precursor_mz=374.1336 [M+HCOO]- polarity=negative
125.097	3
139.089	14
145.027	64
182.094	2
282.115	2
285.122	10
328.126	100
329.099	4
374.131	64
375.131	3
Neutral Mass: 329.1351
Candidate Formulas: C15H18F3N3O2 (+0.9 ppm), C10H19ClF3N7 (+3.5 ppm), C12H20ClN7O2 (-4.0 ppm), C17H19N3O4 (-6.6 ppm), C13H20FN5O2S (+9.8 ppm); 48 CHNOPSFCl formulas within 10 ppm
Formula: C15H18F3N3O2
Fragments: 328.126 C15H17F3N3O2-; 285.122 C14H16F3N2O-; 145.027 C7H4F3-
Name: ({1-[3-(trifluoromethyl)benzoyl]piperidin-2-yl}methyl)urea
Smiles: NC(=O)NCC1CCCCN1C(=O)c1cccc(C(F)(F)F)c1
Instrument: Bruker timsTOF Pro 2
Collision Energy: 20/40/60 eV combined
Ccs: 183.0
